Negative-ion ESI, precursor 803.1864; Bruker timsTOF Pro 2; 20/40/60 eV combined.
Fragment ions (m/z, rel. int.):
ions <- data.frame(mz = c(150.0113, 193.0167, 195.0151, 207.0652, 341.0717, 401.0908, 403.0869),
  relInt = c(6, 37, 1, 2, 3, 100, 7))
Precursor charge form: [2M-H]-. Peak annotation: 401.0908 C20H18ClN2O5-; 193.0167 C9H6ClN2O-; 150.0113 C8H5ClN-. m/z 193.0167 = C9H6ClN2O-. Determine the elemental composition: C20H19ClN2O5. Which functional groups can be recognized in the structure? carboxylic acid; amide; methoxy; benzene ring; indole; aryl chloride. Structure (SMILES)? c1ccc2[nH]c(C(=O)NC(CC(=O)O)c3ccc(OC)c(OC)c3)c(Cl)c2c1.
